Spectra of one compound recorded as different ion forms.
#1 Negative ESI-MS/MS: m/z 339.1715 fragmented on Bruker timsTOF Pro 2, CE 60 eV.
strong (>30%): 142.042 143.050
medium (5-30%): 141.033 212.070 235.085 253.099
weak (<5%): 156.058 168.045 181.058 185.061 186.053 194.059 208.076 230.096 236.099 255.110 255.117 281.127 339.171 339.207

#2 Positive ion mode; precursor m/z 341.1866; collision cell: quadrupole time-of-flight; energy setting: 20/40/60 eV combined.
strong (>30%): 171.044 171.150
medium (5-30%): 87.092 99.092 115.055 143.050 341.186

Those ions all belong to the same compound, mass 340.1788 from 339.1715 as [M-H]-; 340.1793 from 341.1866 as [M+H]+.
What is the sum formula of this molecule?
C20H24N2O3
Formula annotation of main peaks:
from the [M-H]- precursor, 235.085 C15H11N2O-, 212.070 C13H10NO2-, 143.050 C10H7O-, 142.042 C10H6O-, 141.033 C10H5O-
Suggested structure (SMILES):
O=C(c1ccc2ccccc2c1O)N1CCN(C2CCOCC2)CC1
